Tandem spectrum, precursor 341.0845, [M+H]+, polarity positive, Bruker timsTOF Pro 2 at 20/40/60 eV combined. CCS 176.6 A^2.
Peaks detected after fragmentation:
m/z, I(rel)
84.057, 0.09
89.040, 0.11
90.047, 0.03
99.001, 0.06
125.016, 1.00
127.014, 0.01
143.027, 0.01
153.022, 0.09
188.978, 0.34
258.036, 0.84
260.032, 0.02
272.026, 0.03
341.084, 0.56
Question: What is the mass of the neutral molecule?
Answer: 340.0761
Question: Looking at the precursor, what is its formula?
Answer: C14H18ClN4O2S+
Question: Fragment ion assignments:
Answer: 258.036 C11H13ClNO2S+; 188.978 C7H6ClO2S+; 125.016 C7H6Cl+
Question: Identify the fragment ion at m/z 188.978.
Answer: C7H6ClO2S+
Question: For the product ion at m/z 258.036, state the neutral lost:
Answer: C3H5N3
Question: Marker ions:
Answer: 125.016 = chlorobenzyl
Question: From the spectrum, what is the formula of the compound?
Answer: C14H17ClN4O2S
Question: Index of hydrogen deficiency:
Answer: 8
Question: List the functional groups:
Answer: sulfonamide; benzene ring; pyrrolidine; aryl chloride
Question: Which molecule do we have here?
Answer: 3-[1-(3-chloro-4-methylbenzenesulfonyl)pyrrolidin-2-yl]-4-methyl-4H-1,2,4-triazole
Question: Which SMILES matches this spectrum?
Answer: Cc1ccc(S(=O)(=O)N2CCCC2c2nncn2C)cc1Cl
